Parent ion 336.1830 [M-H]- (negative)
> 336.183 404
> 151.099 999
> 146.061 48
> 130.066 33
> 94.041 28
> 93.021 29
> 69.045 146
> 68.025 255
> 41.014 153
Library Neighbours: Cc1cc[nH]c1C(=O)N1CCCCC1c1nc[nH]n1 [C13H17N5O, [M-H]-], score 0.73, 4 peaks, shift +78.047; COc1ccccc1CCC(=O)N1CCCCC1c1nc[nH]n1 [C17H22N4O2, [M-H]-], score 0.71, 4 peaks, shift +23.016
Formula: C19H23N5O
Fragments: 151.099 C7H11N4-, 130.066 C9H8N-, 68.025 C2H2N3-
Smiles: [nH]1cc(CC(=O)N2CCCCC2c2nncn2CC)c2ccccc12
Name: 1-[2-(4-ETHYL-4H-1,2,4-TRIAZOL-3-YL)PIPERIDIN-1-YL]-2-(1H-INDOL-3-YL)ETHAN-1-ONE
Instrument: Orbitrap ID-X, MSn scans merged into one pseudo-MS2
Collision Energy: merged NCE 20/40/45/60
